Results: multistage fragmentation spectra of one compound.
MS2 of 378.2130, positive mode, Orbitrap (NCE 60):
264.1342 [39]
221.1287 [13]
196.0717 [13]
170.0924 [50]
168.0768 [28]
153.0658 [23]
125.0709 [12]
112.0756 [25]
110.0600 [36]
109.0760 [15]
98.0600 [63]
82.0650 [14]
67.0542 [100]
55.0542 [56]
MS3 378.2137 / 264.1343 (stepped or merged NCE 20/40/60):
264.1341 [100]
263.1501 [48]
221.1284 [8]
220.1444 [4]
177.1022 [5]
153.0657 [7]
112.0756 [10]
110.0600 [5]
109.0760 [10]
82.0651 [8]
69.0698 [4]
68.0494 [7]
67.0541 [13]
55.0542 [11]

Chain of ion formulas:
C18H28N5O4+, minus C5H10N2O gives C13H18N3O3+
Adduct: [M+H]+
Formula: C18H27N5O4
Smiles: O=C(C1CCN(C(=O)N2CCCC2)CC1)N1CCC(c2n[nH]c(=O)o2)CC1
